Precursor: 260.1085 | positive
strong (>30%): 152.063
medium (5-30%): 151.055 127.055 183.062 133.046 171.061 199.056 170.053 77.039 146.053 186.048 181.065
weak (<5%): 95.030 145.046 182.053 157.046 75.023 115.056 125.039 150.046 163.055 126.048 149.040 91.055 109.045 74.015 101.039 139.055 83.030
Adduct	[M+H]+
Formula	C15H14FNO2
Precursor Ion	C15H15FNO2+
Fragments	199.056 C13H8FO+, 183.062 C13H8F+, 171.061 C12H8F+
Diagnostic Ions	77.039 = phenyl
Smiles	N(Cc1ccccc1Oc1ccccc1F)C(C)=O
Instrument	Bruker timsTOF Pro 2
Collision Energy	60 eV
Ccs	158.1
